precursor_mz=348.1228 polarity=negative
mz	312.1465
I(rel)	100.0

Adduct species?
[M+Cl]-
Which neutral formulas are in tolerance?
C16H19N5O2 (-1.5 ppm), C13H25F2NO3S (+3.4 ppm), C13H28FNO2S2 (-3.7 ppm); 13 CHNOPSFCl formulas within 5 ppm
Chemical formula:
C16H19N5O2
Proposed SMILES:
Cc1nc(N2CCOCC2)nc(C)c1NC(=O)c1ccncc1
MS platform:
Orbitrap ID-X
Collision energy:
NCE 15
